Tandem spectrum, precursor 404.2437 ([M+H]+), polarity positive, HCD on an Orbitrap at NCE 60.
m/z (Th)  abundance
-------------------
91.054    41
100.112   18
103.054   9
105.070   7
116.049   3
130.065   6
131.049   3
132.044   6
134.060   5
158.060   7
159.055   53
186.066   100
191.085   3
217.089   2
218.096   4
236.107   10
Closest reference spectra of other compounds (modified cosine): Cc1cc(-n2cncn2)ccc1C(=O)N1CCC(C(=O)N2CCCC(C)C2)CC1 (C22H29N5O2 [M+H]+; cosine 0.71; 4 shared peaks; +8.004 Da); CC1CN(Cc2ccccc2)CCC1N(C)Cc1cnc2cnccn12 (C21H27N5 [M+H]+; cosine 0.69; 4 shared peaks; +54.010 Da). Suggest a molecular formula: C24H29N5O. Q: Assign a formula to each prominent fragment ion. 236.107 C16H14NO+, 186.066 C10H8N3O+, 159.055 C9H7N2O+, 158.060 C10H8NO+, 105.070 C8H9+, 103.054 C8H7+, 100.112 C6H14N+, 91.054 C7H7+. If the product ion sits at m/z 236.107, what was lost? C8H16N4. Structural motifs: amide; tertiary amine; benzene ring; piperidine. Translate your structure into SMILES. CC1CCN(C(CNC(=O)c2ccccc2Cn2cncn2)c2ccccc2)CC1.
